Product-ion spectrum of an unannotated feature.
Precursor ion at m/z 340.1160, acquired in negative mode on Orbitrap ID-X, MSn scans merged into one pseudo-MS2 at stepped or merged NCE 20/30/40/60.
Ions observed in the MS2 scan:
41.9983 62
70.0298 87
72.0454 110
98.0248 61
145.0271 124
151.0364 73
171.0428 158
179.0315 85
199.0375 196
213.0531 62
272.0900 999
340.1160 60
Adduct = [M-H]-
Neutral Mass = 341.1239
Fragments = 272.0900 C13H13F3NO2-, 199.0375 C10H6F3O-, 171.0428 C9H6F3-, 145.0271 C7H4F3-, 72.0454 C3H6NO-
Formula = C17H18F3NO3
Smiles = CC(O)(CNC(=O)CCc1ccc(C(F)(F)F)cc1)c1ccco1
